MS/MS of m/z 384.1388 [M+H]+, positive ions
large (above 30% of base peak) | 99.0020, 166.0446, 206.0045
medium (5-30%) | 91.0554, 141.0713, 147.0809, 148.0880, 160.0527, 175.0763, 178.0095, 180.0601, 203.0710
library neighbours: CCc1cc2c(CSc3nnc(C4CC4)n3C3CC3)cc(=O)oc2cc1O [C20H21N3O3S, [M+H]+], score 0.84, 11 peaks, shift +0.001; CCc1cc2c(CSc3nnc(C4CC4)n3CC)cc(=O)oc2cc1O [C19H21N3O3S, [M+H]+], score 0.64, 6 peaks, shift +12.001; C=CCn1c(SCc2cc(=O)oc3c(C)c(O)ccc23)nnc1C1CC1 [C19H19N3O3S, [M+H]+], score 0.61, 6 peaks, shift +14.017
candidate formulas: C16H20F2N5O2P (-1.9 ppm), C20H21N3O3S (+3.0 ppm), C12H26ClN7OS2 (-3.5 ppm), C15H28Cl2N3O2P (+5.0 ppm), C19H20F3NO4 (-7.6 ppm); 112 CHNOPSFCl formulas within 10 ppm
formula: C20H21N3O3S
precursor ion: C20H22N3O3S+
fragments: 175.0763 C11H11O2+, 166.0446 C7H8N3S+, 148.0880 C8H10N3+
diagnostic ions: 91.0554 = benzyl/tropylium
smiles: C=CCn1c(SCc2cc(=O)oc3cc(O)c(CC)cc23)nnc1C1CC1
instrument: Bruker timsTOF Pro 2
collision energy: 60 eV
ccs: 185.8
